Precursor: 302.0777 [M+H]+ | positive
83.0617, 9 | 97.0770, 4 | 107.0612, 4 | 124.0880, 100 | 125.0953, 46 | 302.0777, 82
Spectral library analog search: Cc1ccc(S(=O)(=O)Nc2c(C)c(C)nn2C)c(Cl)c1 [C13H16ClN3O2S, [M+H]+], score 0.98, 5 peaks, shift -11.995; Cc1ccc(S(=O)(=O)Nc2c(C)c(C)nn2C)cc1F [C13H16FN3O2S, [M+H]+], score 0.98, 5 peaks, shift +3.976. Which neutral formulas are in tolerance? C12H13F2N3O2S (+2.6 ppm), C11H15ClF3NO3 (+3.9 ppm), C12H16FN3OS2 (-4.8 ppm), C14H12ClN5O (-8.7 ppm); 46 CHNOPSFCl formulas within 10 ppm. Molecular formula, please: C12H13F2N3O2S. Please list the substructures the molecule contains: sulfonamide, benzene ring, pyrazole, aryl fluoride. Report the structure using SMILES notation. Cc1nn(C)c(NS(=O)(=O)c2cc(F)ccc2F)c1C. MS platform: Bruker timsTOF Pro 2. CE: stepped 20/40/60 eV. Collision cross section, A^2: 160.8.
